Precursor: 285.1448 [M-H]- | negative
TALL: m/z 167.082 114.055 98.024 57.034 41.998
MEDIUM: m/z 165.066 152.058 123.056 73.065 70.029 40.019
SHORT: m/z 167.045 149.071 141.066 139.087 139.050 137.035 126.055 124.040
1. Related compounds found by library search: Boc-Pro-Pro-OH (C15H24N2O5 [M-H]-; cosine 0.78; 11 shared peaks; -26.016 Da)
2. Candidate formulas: C8H23ClN6O3 (+0.2 ppm), C16H27ClS (-0.4 ppm), C13H22N2O5 (-2.8 ppm), C9H18F4N6 (-2.9 ppm), C13H25ClF2O2 (+3.4 ppm); 9 CHNOPSFCl formulas within 5 ppm
3. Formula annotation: C13H22N2O5
4. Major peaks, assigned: 167.082 C8H11N2O2-, 165.066 C8H9N2O2-, 114.055 C5H8NO2-, 98.024 C4H4NO2-, 73.065 C4H9O-, 70.029 C3H4NO-, 57.034 C3H5O-, 41.998 CNO-
5. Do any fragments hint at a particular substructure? 41.998 = cyanate
6. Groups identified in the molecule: carboxylic acid; amide; carbamate; pyrrolidine
7. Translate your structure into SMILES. CC(NC(=O)OC(C)(C)C)C(=O)N1CCCC1C(=O)O
8. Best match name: Boc-ala-pro-oh
9. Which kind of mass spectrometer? Orbitrap ID-X
10. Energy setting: NCE 60%
